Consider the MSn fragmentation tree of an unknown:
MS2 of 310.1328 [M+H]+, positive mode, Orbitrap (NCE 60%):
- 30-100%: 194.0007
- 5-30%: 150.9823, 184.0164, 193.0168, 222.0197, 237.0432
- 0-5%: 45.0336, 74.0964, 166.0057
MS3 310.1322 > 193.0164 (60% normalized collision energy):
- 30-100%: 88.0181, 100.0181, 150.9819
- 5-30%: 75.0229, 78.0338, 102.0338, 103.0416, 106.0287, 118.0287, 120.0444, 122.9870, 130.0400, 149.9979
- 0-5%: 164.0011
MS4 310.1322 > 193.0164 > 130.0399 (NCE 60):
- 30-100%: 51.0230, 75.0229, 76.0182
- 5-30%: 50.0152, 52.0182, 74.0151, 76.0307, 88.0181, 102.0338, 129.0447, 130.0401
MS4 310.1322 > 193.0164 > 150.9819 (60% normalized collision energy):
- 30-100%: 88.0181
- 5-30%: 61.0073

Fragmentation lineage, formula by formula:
C15H21ClN3O2+ -(C6H15NO)-> C9H6ClN2O+ -(C2H4N)-> C7H2ClNO+
Q: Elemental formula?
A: C15H20ClN3O2
Q: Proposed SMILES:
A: CCN(CC)CCNC(=O)c1cc(C#N)c(Cl)cc1OC
